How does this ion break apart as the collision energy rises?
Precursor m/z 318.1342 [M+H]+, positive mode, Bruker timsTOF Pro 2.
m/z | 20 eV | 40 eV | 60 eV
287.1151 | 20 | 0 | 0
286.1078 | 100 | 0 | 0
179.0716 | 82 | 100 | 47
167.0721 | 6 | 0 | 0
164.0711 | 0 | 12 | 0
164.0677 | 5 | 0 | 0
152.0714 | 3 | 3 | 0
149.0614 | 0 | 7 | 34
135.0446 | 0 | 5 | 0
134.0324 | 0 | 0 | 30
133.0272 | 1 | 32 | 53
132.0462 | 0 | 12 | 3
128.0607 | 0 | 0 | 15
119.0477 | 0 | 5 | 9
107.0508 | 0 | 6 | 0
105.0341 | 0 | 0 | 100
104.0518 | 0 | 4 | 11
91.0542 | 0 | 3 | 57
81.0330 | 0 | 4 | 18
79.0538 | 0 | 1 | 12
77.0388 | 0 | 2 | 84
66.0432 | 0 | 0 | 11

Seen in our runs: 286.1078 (C16H16NO4+) tops the low-energy scan, 105.0341 (C7H5O+) tops the high-energy scan.
FRAGMENTS	287.1151 C16H17NO4+, 286.1078 C16H16NO4+, 179.0716 C10H11O3+, 164.0711 C9H10NO2+, 133.0272 C8H5O2+, 132.0462 C8H6NO+, 105.0341 C7H5O+, 91.0542 C7H7+
FORMULA	C17H19NO5
SMILES	COC(=O)c1cc(CNC(=O)CCc2ccco2)ccc1OC
